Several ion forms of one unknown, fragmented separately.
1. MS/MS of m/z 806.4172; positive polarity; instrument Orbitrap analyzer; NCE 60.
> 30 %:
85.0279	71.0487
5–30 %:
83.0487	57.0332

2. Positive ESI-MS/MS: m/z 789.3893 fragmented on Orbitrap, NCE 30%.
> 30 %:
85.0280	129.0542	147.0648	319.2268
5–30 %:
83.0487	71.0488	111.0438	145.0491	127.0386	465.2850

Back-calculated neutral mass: 788.3834 from 806.4172 as [M+NH4]+; 788.3820 from 789.3893 as [M+H]+.
Formula: C38H60O17
Fragments: from the [M+H]+ precursor, 319.2268 C20H31O3+, 147.0648 C6H11O4+, 129.0542 C6H9O3+, 85.0280 C4H5O2+, 83.0487 C5H7O+
Class: Lipids and lipid-like molecules > Prenol lipids
Smiles: C=C1CC23CCC4C(C)(C(=O)OC5OC(CO)C(O)C(O)C5O)CCCC4(C)C2CCC1(OC1OC(CO)C(O)C(O)C1OC1OC(C)C(O)C(O)C1O)C3
Name: Dulcoside A
Reported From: Stevia rebaudiana
